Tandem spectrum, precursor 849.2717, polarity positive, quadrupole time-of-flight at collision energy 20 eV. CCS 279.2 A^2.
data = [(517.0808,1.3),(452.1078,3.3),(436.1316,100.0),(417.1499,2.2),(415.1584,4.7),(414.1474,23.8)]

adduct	[2M+Na]+
formula	C21H23N3O4S
